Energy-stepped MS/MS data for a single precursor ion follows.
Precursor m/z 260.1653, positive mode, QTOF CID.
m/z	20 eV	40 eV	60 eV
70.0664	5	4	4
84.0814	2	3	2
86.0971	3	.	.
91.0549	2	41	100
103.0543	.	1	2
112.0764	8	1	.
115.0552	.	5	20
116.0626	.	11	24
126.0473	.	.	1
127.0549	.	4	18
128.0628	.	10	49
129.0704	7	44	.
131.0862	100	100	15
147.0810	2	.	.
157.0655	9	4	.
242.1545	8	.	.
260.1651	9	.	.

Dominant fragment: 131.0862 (C10H11+) at low energy, 91.0549 (C7H7+) at high energy.
ADDUCT: [M+H]+
FRAGMENTS: 131.0862 C10H11+; 129.0704 C10H9+; 128.0628 C10H8+; 127.0549 C10H7+; 116.0626 C9H8+; 115.0552 C9H7+; 91.0549 C7H7+
FORMULA: C16H21NO2
SMILES: C=CCCCNC(=O)C1(O)CCc2ccccc2C1
